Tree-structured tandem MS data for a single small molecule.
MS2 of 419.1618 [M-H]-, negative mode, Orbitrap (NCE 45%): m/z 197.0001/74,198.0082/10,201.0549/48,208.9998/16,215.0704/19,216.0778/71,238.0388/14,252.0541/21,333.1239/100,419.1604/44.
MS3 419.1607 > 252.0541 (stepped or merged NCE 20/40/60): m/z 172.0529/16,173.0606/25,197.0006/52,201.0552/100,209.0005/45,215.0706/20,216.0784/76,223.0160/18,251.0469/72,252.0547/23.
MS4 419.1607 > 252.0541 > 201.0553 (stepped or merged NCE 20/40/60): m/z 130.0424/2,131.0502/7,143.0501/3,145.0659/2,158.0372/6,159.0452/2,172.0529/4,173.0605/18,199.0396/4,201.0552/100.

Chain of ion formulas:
C23H28ClO5- -(C10H15O2)-> C13H13ClO3- -(CH4Cl)-> C12H9O3-
Q: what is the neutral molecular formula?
C23H29ClO5
Which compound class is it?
Lipids and lipid-like molecules > Prenol lipids > Terpene glycosides
Molecular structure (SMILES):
CC(=CCc1c(O)c(Cl)c(C)c(C=O)c1O)CCC=C(C)C1CC(=O)C(C)(C)O1
Any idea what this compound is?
Ascofuranone
Which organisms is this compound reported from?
Septoria viciae, Ascochyta viciae and 1 more
